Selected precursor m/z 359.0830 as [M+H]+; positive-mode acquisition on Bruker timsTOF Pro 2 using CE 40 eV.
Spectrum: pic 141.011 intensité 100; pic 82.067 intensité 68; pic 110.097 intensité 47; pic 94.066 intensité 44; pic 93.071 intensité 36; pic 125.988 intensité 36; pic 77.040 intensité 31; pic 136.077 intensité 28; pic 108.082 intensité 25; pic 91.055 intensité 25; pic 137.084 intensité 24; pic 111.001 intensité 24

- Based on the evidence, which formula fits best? C15H19ClN2O4S
- Enter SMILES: COc1ccc(Cl)c(S(=O)(=O)NC2CCC(=O)NC2C2CC2)c1
